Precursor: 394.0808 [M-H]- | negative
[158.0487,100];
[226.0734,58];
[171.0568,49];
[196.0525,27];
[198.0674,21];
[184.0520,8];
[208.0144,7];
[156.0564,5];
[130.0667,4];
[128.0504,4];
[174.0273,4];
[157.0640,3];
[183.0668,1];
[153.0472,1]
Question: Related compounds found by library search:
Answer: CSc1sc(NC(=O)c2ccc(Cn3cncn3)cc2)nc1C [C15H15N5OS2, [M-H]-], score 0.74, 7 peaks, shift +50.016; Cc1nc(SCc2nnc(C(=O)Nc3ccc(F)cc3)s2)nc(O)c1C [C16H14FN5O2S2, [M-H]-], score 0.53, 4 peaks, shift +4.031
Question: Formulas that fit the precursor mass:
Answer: C16H18N3O7P (-0.4 ppm), C11H19ClFN9S2 (+0.9 ppm), C19H17N5OS2 (+1.6 ppm), C17H14N7O3P (-3.8 ppm); 172 CHNOPSFCl formulas within 10 ppm
Question: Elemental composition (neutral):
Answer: C19H17N5OS2
Question: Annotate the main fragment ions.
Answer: 208.0144 C9H8N2S2-; 184.0520 C10H6N3O-; 171.0568 C10H7N2O-; 156.0564 C9H6N3-
Question: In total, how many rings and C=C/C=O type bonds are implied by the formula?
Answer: 14
Question: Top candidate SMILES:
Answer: Cc1ccc(-c2nc(NC(=O)c3ccc(Cc4nnc[nH]4)cc3)sc2C)s1
Question: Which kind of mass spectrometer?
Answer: Bruker timsTOF Pro 2
Question: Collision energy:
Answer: 60 eV
Question: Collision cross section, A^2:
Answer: 206.3
